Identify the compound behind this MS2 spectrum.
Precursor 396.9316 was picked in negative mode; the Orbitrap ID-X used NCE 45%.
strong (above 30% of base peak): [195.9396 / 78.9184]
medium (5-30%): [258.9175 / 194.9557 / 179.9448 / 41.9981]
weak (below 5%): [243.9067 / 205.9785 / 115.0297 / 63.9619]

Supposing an [M-H]- ion, M works out to 396.9316 + 1.0073 = 397.9389 Da.
Allowing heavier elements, C14H11BrN2O3S2 fits at -1.4 ppm (RDBE 10).
Candidate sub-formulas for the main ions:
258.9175 C7H4BrN2O2S-, loss of C7H6OS
243.9067 C7H3BrNO2S-, loss of C7H7NOS
179.9448 C7H3BrN-, loss of C7H7NO3S2
78.9184 Br-, loss of C14H10N2O3S2; bromide
63.9619 O2S-, loss of C14H10BrN2OS
41.9981 CNO-, loss of C13H10BrNO2S2; cyanate
Here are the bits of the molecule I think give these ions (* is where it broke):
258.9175 *NS(=O)(=O)c1cc(Br)cc(C#N)c1
243.9067 *S(=O)(=O)c1cc(Br)cc(C#N)c1
179.9448 *c1cc(Br)cc(C#N)c1
Everything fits Cc1sccc1CC(=O)NS(=O)(=O)c1cc(Br)cc(C#N)c1, a C14H11BrN2O3S2 molecule.
